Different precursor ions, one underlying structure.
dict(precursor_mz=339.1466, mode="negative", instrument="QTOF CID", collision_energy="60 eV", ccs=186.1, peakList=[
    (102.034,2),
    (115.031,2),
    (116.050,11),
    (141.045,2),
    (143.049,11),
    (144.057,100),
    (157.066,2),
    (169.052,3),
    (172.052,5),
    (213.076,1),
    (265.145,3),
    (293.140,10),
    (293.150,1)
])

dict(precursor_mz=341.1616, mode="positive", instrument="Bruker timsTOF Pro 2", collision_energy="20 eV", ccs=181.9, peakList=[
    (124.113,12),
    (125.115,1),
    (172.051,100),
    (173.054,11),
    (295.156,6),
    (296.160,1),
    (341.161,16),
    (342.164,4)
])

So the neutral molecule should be 340.1539 from 339.1466 as [M-H]-; 340.1543 from 341.1616 as [M+H]+.
{"formula": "C18H20N4O3", "fragments": "from the [M-H]- precursor, 293.140 C17H17N4O-; 265.145 C16H17N4-; 172.052 C9H6N3O-; 144.057 C8H6N3-; 116.050 C8H6N-", "smiles": "O=C(O)C1CC2CCCCC2N1C(=O)c1ccc(-c2ncn[nH]2)cc1", "name": "1-[4-(1H-1,2,4-triazol-5-yl)benzoyl]-octahydro-1H-indole-2-carboxylic acid"}
